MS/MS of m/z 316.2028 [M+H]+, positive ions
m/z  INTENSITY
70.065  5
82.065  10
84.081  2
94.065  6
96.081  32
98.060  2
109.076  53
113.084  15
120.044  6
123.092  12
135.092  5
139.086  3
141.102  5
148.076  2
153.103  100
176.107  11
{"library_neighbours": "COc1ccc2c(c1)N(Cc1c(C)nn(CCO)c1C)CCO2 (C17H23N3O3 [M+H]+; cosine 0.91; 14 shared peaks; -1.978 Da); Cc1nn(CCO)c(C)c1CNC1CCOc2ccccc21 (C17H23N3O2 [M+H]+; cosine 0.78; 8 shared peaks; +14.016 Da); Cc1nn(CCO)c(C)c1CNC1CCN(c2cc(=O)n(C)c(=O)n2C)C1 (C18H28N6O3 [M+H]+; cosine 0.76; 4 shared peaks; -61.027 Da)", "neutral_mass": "315.1947", "formula": "C18H25N3O2", "groups": "alcohol; aniline nitrogen; benzene ring; pyrazole", "smiles": "Cc1nn(CCO)c(C)c1CN1CC(C)(C)Oc2ccccc21", "instrument": "Bruker timsTOF Pro 2", "collision_energy": "40 eV", "ccs": "180.5"}
